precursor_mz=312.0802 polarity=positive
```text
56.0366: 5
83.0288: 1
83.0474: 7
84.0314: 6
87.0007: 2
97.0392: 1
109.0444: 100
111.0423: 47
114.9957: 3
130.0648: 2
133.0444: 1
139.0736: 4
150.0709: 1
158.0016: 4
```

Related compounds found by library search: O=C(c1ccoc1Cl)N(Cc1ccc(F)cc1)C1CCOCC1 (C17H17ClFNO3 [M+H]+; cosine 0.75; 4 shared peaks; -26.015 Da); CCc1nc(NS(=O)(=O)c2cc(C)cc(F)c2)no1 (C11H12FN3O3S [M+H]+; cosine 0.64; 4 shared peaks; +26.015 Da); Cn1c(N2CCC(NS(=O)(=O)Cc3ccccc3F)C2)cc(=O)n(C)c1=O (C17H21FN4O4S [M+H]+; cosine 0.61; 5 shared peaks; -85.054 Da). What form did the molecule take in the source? [M+H]+. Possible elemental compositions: C6H17ClF2N5O3P (+1.2 ppm), C13H14FN3O3S (-3.4 ppm), C10H16Cl2FN5O (+4.3 ppm); 28 CHNOPSFCl formulas within 5 ppm. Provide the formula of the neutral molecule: C13H14FN3O3S. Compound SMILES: CCOc1ncc(NS(=O)(=O)Cc2ccccc2F)cn1. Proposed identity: N-(2-ethoxypyrimidin-5-yl)-1-(2-fluorophenyl)methanesulfonamide. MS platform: Orbitrap ID-X. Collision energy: 60% (normalized).
